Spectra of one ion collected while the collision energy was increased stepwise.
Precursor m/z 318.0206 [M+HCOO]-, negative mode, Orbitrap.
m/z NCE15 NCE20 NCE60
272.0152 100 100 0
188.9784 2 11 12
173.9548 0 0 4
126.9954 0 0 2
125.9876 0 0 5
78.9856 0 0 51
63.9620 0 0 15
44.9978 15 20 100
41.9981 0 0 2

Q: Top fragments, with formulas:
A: 272.0152 C11H11ClNO3S-; 188.9784 C7H6ClO2S-; 78.9856 CH3O2S-; 63.9620 O2S-
Q: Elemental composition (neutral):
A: C11H12ClNO3S
Q: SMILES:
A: CS(=O)(=O)c1cc(C(=O)NC2CC2)ccc1Cl
